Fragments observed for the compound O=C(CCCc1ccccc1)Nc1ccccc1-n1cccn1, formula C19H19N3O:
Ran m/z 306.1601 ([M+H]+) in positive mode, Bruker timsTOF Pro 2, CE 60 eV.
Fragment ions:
65.0395 / 6; 91.0546 / 100; 92.0500 / 58
119.0608 / 15; 127.0553 / 10; 128.0627 / 25
129.0698 / 16; 131.0608 / 7; 132.0688 / 20
133.0766 / 68; 143.0607 / 17; 160.0878 / 10
